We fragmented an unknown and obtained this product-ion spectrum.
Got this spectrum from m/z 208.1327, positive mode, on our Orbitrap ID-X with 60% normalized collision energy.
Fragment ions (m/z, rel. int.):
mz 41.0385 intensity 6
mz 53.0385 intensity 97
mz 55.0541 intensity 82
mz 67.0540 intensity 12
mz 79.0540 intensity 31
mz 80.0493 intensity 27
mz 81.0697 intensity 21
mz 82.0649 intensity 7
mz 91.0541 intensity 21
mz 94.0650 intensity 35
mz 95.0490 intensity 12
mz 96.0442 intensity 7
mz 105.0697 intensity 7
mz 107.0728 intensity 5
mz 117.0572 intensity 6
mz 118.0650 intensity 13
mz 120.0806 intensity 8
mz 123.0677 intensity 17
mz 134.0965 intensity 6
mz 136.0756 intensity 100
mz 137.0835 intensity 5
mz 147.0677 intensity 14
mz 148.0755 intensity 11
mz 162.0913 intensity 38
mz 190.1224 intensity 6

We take [M+H]+, so the intact neutral weighs 208.1327 - 1.0073 = 207.1254 Da.
Q: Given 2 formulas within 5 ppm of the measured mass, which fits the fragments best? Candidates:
C7H18ClN5 +1.7 ppm, 22%
C12H17NO2 -2.4 ppm, 100%
m/z 118.0650: C8H8N+ (C12H17NO2); unassigned (C7H18ClN5).
We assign C12H17NO2, which fits the MS/MS peaks best (-2.4 ppm; RDBE = 5).
Peak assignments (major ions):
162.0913 C10H12NO+, loss of C2H6O
136.0756 C8H10NO+, loss of C4H8O
94.0650 C6H8N+, loss of C6H10O2
55.0541 C4H7+, loss of C8H11NO2
53.0385 C4H5+, loss of C8H13NO2
What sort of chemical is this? Hydropyridines
Answer: Ciclopirox; C12H17NO2; Cc1cc(C2CCCCC2)n(O)c(=O)c1
